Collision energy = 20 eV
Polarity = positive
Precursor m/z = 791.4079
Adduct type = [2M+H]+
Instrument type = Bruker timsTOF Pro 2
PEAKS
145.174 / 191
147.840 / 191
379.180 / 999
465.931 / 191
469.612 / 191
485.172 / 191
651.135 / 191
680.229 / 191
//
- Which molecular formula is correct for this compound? C23H26FN3O2
